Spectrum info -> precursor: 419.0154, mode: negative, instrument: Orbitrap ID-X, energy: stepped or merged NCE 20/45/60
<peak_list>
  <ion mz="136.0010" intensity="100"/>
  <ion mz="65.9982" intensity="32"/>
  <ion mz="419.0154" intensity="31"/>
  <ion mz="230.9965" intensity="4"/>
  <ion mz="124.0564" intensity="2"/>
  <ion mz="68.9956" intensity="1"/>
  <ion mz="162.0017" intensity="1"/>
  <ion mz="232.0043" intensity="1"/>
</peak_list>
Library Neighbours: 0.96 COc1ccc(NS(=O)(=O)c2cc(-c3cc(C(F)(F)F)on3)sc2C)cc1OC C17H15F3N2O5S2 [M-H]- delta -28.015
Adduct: [M-H]-
Formula: C16H12F4N2O3S2
Fragments: 136.0010 C4HF3NO-, 65.9982 C3NO-
Smiles: Cc1cc(F)ccc1NS(=O)(=O)c1cc(-c2cc(C(F)(F)F)on2)sc1C
